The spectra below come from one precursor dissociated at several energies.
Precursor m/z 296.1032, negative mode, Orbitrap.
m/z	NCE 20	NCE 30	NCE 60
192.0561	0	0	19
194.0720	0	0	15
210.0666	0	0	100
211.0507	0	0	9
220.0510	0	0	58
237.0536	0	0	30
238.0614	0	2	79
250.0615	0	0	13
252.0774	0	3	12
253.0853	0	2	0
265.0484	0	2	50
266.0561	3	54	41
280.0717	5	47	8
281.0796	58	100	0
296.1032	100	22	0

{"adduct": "[M-H]-", "fragments": "281.0796 C15H11N3O3-; 280.0717 C15H10N3O3-; 266.0561 C14H8N3O3-; 265.0484 C14H7N3O3-; 252.0774 C14H10N3O2-; 250.0615 C14H8N3O2-; 238.0614 C13H8N3O2-; 220.0510 C13H6N3O-", "formula": "C16H15N3O3", "class": "Organoheterocyclic compounds > Diazanaphthalenes > Benzodiazines", "name": "whi-p180", "smiles": "COc1cc2ncnc(Nc3cccc(O)c3)c2cc1OC"}
